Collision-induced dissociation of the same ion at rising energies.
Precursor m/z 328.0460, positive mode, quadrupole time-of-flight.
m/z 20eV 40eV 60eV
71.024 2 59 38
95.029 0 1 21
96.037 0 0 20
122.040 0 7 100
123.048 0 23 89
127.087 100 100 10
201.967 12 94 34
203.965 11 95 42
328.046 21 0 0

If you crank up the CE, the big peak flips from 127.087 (C6H11N2O+) to 122.040 (C7H5FN+).
{"adduct": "[M+H]+", "fragments": "201.967 C7H6BrFN+; 127.087 C6H11N2O+; 123.048 C7H6FN+; 122.040 C7H5FN+; 96.037 C6H5F+; 95.029 C6H4F+; 71.024 C2H3N2O+", "formula": "C13H15BrFN3O", "smiles": "CC(C)(C)c1nnc(CNc2cc(F)cc(Br)c2)o1"}
